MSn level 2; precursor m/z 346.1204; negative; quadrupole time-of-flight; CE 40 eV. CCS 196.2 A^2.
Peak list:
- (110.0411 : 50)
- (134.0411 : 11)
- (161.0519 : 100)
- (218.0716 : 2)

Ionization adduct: [M-H]-
What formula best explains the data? C17H18FN3O4
Structure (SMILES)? O=C(O)CN(C(=O)c1ccn(-c2cccc(F)c2)n1)C1CCOCC1
